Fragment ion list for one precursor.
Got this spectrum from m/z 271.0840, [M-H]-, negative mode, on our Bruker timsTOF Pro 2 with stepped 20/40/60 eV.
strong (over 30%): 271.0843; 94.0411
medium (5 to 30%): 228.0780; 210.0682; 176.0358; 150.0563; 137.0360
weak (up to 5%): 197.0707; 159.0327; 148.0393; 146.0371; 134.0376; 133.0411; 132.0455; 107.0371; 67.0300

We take [M-H]-, so the intact neutral weighs 271.0840 + 1.0073 = 272.0913 Da.
There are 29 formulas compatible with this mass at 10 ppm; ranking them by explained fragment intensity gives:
C13H12N4O3 +1.2 ppm, 97%
C10H13FN4O4 -3.0 ppm, 87%
C8H13ClN8O +4.4 ppm, 70%
C11H14F2N4S +2.0 ppm, 64%
Given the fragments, C13H12N4O3 is the most plausible formula (+1.2 ppm; RDBE 10).
Which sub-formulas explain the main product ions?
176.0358 C9H6NO3-, loss of C4H5N3
150.0563 C8H8NO2-, loss of C5H3N3O
133.0411 C7H5N2O-, loss of C6H6N2O2
94.0411 C4H4N3-, loss of C9H7NO3
This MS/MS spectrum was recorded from O=C(CCc1cccc([N+](=O)[O-])c1)Nc1cnccn1, which has the formula C13H12N4O3.
